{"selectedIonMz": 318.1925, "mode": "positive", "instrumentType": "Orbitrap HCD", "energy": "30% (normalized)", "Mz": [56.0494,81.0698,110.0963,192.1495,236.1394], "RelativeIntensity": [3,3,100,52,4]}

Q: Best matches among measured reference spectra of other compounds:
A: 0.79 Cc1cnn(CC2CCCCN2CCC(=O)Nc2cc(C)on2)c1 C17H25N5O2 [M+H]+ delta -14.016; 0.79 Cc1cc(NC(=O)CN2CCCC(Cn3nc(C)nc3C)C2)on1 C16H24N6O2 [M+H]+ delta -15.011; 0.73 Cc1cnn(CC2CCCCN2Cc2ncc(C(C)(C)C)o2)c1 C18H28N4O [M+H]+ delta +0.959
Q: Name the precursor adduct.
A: [M+H]+
Q: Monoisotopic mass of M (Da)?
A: 317.1852
Q: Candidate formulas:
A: C16H23N5O2 (+0.2 ppm), C11H26F3N5S (-2.8 ppm), C11H24ClN9 (+2.9 ppm); 9 CHNOPSFCl formulas within 5 ppm
Q: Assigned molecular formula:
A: C16H23N5O2
Q: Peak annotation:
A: 236.1394 C12H18N3O2+; 192.1495 C11H18N3+; 110.0963 C7H12N+
Q: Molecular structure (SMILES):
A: COc1cnc(OC2CCN(CCn3cc(C)cn3)CC2)nc1
